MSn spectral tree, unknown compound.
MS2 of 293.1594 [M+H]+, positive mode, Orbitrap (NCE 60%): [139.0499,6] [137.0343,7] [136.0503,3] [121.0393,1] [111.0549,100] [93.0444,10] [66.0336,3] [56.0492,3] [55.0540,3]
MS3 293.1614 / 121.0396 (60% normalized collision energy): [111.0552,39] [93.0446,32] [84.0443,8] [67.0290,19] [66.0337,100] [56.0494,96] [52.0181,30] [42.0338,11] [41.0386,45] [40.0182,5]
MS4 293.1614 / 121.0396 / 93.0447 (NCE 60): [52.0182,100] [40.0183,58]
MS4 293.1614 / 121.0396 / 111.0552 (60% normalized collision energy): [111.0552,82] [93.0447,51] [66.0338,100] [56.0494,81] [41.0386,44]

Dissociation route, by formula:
C14H21N4O3+, minus C8H16N2O2 gives C6H5N2O+, minus CO gives C5H5N2+
Empirical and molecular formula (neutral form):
C14H20N4O3
Annotated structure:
CC1(C)CC(NC(=O)Nc2ccc(C(N)=O)nc2)CCO1
Name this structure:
5-{[(2,2-dimethyloxan-4-yl)carbamoyl]amino}pyridine-2-carboxamide
